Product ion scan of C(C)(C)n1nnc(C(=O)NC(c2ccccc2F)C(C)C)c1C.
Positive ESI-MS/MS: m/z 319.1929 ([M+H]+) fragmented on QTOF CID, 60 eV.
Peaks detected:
83.030 = 9; 103.055 = 4; 109.045 = 100 C7H6F+; 110.036 = 3 C4H4N3O+
